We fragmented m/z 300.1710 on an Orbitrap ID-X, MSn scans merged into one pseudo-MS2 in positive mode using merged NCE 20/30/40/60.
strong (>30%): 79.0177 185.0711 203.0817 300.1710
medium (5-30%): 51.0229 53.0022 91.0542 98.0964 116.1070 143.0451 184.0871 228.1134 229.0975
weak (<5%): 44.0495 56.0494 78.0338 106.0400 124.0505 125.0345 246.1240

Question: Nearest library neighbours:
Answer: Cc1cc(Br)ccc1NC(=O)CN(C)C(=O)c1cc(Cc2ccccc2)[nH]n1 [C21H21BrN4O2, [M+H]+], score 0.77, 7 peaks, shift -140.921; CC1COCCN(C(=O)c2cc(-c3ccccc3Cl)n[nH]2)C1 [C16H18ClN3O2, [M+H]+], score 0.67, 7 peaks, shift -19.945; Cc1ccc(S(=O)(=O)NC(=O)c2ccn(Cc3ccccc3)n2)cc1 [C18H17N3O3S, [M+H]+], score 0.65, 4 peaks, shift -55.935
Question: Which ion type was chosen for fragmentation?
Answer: [M+H]+
Question: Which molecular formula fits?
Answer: C17H21N3O2
Question: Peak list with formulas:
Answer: 228.1134 C13H14N3O+; 203.0817 C11H11N2O2+; 185.0711 C11H9N2O+; 184.0871 C11H10N3+; 98.0964 C6H12N+; 79.0177 C5H3O+; 53.0022 C3HO+; 51.0229 C4H3+
Question: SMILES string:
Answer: CCC1CN(C(=O)c2cc(Cc3ccccc3)[nH]n2)CCO1
